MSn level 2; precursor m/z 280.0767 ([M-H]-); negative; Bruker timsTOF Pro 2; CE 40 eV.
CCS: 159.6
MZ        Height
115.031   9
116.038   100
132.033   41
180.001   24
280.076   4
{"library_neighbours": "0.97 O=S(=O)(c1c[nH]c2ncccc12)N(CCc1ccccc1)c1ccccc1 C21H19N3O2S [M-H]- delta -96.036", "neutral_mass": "281.0834", "formula": "C12H15N3O3S", "fragments": "180.001 C7H4N2O2S-; 116.038 C7H4N2-; 115.031 C7H3N2-", "smiles": "C1COC(C)CN1S(=O)(=O)c1c[nH]c2ncccc12"}
